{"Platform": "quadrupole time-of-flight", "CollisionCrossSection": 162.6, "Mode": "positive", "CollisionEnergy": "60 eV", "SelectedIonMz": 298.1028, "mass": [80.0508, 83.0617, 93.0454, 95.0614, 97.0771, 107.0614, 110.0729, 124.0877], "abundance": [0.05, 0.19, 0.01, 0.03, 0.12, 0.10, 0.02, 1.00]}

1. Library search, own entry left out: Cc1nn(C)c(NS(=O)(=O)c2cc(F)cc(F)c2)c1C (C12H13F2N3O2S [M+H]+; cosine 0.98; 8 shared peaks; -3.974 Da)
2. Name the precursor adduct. [M+H]+
3. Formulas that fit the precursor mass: C7H15F4N3O5 (+2.5 ppm), C13H16FN3O2S (+2.7 ppm), C8H16F5N3OS (+7.1 ppm), C15H17ClFNO2 (+7.9 ppm); 34 CHNOPSFCl formulas within 10 ppm
4. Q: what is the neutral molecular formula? C13H16FN3O2S
5. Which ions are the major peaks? 97.0771 C5H9N2+
6. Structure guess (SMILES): Cc1ccc(F)cc1S(=O)(=O)Nc1c(C)c(C)nn1C
